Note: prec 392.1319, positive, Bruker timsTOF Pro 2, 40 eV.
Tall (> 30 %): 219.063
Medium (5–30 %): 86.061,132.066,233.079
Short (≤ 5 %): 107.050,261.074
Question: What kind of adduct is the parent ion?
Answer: [M+H]+
Question: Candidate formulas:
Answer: C17H20F3NO6 (+0.9 ppm), C13H19F2N7O3S (+2.1 ppm), C14H22ClN5O6 (-3.2 ppm), C11H25N3O10S (-3.7 ppm), C13H19F6N5S (-4.9 ppm); 129 CHNOPSFCl formulas within 10 ppm
Question: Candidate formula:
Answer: C17H20F3NO6
Question: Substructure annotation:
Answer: carboxylic acid, amide, methoxy, benzene ring, morpholine, trifluoromethyl
Question: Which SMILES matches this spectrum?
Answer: COc1cc(CCC(=O)N2CCOC(C(=O)O)C2)ccc1OCC(F)(F)F
